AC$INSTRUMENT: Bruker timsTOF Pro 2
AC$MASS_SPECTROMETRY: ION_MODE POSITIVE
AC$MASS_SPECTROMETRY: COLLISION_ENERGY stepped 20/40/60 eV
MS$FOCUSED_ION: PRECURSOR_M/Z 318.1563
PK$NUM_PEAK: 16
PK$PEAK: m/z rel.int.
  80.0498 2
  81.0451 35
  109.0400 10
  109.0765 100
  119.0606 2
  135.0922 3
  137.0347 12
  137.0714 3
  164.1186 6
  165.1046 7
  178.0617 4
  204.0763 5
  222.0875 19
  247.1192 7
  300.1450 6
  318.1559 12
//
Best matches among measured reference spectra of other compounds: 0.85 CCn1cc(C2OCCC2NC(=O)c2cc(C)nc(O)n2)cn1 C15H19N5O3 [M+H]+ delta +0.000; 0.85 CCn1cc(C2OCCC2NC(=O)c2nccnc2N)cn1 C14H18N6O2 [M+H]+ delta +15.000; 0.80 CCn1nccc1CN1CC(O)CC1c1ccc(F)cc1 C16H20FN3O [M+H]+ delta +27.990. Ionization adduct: [M+H]+. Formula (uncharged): C15H19N5O3. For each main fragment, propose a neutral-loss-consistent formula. 222.0875 C10H12N3O3+, 137.0347 C6H5N2O2+, 109.0765 C6H9N2+, 109.0400 C5H5N2O+, 81.0451 C4H5N2+. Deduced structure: O=C(NC1CCOC1c1cnn(CC)c1)c1ccc(OC)nn1.
